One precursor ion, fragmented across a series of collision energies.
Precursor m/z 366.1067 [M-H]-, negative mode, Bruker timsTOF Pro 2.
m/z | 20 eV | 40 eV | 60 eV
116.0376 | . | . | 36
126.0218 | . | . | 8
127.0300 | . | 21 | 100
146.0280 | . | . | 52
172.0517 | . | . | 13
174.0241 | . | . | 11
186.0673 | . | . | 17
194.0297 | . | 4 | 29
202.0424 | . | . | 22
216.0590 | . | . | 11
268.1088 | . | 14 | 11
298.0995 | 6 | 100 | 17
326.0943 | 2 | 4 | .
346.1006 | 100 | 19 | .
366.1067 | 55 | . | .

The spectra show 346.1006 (C17H14F2N3O3-) as the strongest signal at low energy, with 127.0300 (C8H3N2-) taking its place at high energy.
{"fragments": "346.1006 C17H14F2N3O3-; 298.0995 C16H13FN3O2-; 268.1088 C15H14N3O2-; 194.0297 C9H4F2N2O-; 186.0673 C10H8N3O-; 172.0517 C9H6N3O-; 127.0300 C8H3N2-; 116.0376 C7H4N2-", "formula": "C17H16F3N3O3", "smiles": "CCN(Cc1ccoc1)C(=O)c1ccc2[nH]c(=O)n(CC(F)(F)F)c2c1", "name": "N-ethyl-N-[(furan-3-yl)methyl]-2-oxo-3-(2,2,2-trifluoroethyl)-2,3-dihydro-1H-1,3-benzodiazole-5-carboxamide"}
